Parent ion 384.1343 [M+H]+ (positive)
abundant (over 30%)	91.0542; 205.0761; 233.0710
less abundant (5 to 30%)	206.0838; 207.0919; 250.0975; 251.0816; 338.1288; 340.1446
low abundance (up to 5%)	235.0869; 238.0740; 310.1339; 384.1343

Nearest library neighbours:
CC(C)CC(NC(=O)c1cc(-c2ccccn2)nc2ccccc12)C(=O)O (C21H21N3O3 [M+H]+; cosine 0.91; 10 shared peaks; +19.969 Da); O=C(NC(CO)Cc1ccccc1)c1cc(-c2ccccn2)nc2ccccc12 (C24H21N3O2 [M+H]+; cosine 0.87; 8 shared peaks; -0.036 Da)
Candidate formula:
C23H17N3O3
The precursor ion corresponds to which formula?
C23H18N3O3+
Which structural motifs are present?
carboxylic acid, amide, benzene ring, pyridine
SMILES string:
O=C(NC(C(=O)O)c1ccccc1)c1cc(-c2ccccn2)nc2ccccc12
MS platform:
Orbitrap ID-X
Collision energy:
45% (normalized)
